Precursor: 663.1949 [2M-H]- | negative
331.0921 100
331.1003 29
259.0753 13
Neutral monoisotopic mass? 332.1008. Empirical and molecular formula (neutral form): C16H16N2O6. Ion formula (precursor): C32H31N4O12-. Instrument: Bruker timsTOF Pro 2. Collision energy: 20 eV. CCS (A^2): 238.7.
